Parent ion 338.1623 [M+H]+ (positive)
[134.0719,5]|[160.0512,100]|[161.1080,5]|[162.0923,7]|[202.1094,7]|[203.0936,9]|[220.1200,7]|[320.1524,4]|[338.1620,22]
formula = C18H19N5O2
smiles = Cc1ccn2ncc(C(=O)NCCNC(=O)Cc3ccccc3)c2n1
instrument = Bruker timsTOF Pro 2
collision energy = 20 eV
ccs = 184.6
